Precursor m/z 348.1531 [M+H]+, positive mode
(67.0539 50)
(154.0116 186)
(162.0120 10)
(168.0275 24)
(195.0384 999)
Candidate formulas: C18H22FN3OS (-2.7 ppm), C12H21F4N3O4 (-2.9 ppm), C20H26ClNS (-4.7 ppm); 32 CHNOPSFCl formulas within 5 ppm
Proposed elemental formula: C18H22FN3OS
Give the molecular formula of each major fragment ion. 195.0384 C9H8FN2S+, 154.0116 C7H5FNS+, 67.0539 C5H7+
Structural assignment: O=C(CN(C)c1nc2c(F)cccc2s1)NCCC1=CCCCC1
MS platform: Orbitrap ID-X
Which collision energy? 60% (normalized)
